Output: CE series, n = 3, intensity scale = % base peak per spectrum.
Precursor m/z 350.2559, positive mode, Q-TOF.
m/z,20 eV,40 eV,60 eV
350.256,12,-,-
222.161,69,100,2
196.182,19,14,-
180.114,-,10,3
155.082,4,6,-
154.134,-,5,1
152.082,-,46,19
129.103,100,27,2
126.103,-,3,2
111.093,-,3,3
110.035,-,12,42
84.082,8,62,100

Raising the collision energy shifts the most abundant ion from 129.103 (C6H13N2O+) to 84.082 (C5H10N+).
Fragmented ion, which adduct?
[M+H]+
Identify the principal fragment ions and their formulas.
222.161 C12H20N3O+; 196.182 C11H22N3+; 180.114 C9H14N3O+; 152.082 C7H10N3O+; 129.103 C6H13N2O+; 110.035 C4H4N3O+; 84.082 C5H10N+
Neutral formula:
C18H31N5O2
Molecular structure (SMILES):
CC(C)CCn1ncc(NC(=O)NC2CCCCNC2=O)c1C(C)C
Library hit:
3-[1-(3-methylbutyl)-5-(propan-2-yl)-1H-pyrazol-4-yl]-1-(2-oxoazepan-3-yl)urea
